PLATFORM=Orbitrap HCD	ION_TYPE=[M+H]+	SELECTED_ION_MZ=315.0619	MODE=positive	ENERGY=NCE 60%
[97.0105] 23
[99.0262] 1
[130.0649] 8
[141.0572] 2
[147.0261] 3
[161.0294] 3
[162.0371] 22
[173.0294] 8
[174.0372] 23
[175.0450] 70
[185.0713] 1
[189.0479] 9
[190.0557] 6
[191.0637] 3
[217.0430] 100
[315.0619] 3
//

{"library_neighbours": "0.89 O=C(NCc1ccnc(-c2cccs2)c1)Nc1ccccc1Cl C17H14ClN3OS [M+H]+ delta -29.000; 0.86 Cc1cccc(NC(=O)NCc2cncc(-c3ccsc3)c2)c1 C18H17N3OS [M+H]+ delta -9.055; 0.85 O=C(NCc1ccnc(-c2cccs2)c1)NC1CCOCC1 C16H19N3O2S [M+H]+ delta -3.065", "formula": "C16H14N2OS2", "fragments": "217.0430 C11H9N2OS+; 190.0557 C10H10N2S+; 189.0479 C10H9N2S+; 175.0450 C10H9NS+; 174.0372 C10H8NS+; 173.0294 C10H7NS+; 162.0371 C9H8NS+; 97.0105 C5H5S+", "smiles": "O=C(Cc1ccsc1)NCc1ccnc(-c2cccs2)c1"}
